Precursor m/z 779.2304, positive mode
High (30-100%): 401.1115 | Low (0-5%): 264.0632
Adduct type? [2M+Na]+
Provide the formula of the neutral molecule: C21H18N2O5
Annotate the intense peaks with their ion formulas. 401.1115 C21H18N2NaO5+
Give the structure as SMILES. c1cc2c(cc1NC(=O)C(Cc1ccccc1)NC(=O)c1ccco1)OCO2
Instrument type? Bruker timsTOF Pro 2
Energy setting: 60 eV
Collision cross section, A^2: 274.1
